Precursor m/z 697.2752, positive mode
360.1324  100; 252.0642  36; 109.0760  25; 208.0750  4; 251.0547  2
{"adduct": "[2M+Na]+", "formula": "C19H19N3O3", "fragments": "360.1324 C19H19N3NaO3+; 252.0642 C13H11NNaO3+; 208.0750 C14H10NO+; 109.0760 C6H9N2+", "smiles": "CC(Cn1cccn1)OC(=O)c1nc(-c2ccccc2)oc1C1CC1", "instrument": "Bruker timsTOF Pro 2", "collision_energy": "60 eV", "ccs": "243.6"}
